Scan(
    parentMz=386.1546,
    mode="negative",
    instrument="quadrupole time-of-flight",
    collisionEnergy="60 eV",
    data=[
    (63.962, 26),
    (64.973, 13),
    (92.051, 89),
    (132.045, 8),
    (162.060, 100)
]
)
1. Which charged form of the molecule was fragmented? [M-H]-
2. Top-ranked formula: C20H25N3O3S
3. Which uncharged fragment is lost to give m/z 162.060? C14H12N2O
4. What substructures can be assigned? amide; sulfonamide; benzene ring; pyridine
5. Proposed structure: O=C(NCCc1ccccn1)c1cccc(S(=O)(=O)N2CCCCCC2)c1
